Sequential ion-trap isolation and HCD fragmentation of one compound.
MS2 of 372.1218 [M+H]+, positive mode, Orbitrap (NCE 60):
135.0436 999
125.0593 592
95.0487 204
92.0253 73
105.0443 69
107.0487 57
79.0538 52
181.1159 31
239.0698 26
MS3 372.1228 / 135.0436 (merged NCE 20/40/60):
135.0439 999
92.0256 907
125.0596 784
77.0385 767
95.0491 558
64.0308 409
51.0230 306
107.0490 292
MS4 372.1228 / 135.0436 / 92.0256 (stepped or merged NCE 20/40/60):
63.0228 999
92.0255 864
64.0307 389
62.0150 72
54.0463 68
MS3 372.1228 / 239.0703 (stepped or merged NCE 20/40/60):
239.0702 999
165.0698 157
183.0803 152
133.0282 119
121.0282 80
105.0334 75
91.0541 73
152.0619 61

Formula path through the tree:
C23H18NO4+, minus C15H11NO2 gives C8H7O2+, minus C2H3O gives C6H4O+
Best-fit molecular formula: C23H17NO4. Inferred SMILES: COc1cccc(C(=O)Nc2oc3ccccc3c(=O)c2-c2ccccc2)c1.
